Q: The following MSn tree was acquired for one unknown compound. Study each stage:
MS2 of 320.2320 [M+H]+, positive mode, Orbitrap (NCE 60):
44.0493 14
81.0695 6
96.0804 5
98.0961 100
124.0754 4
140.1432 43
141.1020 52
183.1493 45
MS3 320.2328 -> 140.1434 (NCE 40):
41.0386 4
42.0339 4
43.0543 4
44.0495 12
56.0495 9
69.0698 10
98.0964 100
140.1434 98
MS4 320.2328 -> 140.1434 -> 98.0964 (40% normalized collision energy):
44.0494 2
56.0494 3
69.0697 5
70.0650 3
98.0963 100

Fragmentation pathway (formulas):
C18H30N3O2+ -(C9H12N2O2)-> C9H18N+ -(C3H6)-> C6H12N+
State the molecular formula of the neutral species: C18H29N3O2
Annotation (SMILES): CC(C)N1CCC(CNC(=O)NCCOc2ccccc2)CC1
